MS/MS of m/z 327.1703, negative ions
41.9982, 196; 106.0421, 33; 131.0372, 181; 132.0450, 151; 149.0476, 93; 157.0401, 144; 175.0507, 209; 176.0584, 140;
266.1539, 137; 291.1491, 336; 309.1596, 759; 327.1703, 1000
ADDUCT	[M-H]-
FORMULA	C19H24N2O3
FRAGMENTS	309.1596 C19H21N2O2-; 291.1491 C19H19N2O-; 176.0584 C9H8N2O2-; 175.0507 C9H7N2O2-; 157.0401 C9H5N2O-; 132.0450 C8H6NO-; 131.0372 C8H5NO-; 41.9982 CNO-
RDBE	9
CLASS	Benzene and substituted derivatives / Benzoic acids and derivatives
NAME	labetalol
SMILES	CC(CCc1ccccc1)NCC(O)c1ccc(O)c(C(N)=O)c1
INSTRUMENT	Orbitrap ID-X, MSn scans merged into one pseudo-MS2
COLLISION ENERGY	stepped or merged NCE 20/30/40/60
